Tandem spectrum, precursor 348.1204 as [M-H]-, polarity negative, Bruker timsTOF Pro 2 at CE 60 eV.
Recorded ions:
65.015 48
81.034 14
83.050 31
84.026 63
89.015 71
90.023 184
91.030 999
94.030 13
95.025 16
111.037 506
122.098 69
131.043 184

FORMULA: C14H21F2N3O3S
SMILES: FC(F)Cn1cc(S(=O)(=O)NC2CCOC3(CCCC3)C2)cn1
